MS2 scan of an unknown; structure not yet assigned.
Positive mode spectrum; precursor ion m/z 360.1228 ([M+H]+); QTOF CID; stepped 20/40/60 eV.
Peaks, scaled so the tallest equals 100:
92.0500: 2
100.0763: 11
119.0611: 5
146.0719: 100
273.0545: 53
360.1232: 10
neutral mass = 359.1149
precursor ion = C17H19ClN5O2+
fragments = 273.0545 C13H10ClN4O+; 146.0719 C8H8N3+; 100.0763 C5H10NO+
neutral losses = C4H9NO (morpholine) to 273.0545
diagnostic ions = 100.0763 = methylene-morpholinium
formula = C17H18ClN5O2
rdbe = 11
groups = amide, tertiary amine, benzene ring, morpholine, imidazole, aryl chloride
smiles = O=C(Nc1ccc2nc(CN3CCOCC3)[nH]c2c1)c1cc(Cl)c[nH]1
name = 4-chloro-N-{2-[(morpholin-4-yl)methyl]-1H-1,3-benzodiazol-6-yl}-1H-pyrrole-2-carboxamide
